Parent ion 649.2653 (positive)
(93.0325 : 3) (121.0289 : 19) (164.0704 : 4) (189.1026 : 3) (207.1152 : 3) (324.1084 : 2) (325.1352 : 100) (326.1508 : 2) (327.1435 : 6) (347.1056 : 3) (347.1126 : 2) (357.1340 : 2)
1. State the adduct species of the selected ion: [2M+H]+
2. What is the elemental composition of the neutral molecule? C16H18F2N2O3
3. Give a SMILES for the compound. O=C(c1cccc(O)c1)N1CCN(C(=O)C2CC2C(F)F)CC1
4. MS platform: Bruker timsTOF Pro 2
5. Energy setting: stepped 20/40/60 eV
6. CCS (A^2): 236.0
